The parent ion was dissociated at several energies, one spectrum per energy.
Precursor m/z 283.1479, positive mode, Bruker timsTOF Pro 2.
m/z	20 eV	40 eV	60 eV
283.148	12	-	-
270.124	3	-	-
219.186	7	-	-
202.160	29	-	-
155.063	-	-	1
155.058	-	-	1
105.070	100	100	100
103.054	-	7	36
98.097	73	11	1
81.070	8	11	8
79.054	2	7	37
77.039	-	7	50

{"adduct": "[M+H]+", "formula": "C14H22N2O2S", "smiles": "Cc1ccccc1CS(=O)(=O)NC1(CN)CCCC1", "name": "N-[1-(aminomethyl)cyclopentyl]-1-(2-methylphenyl)methanesulfonamide"}
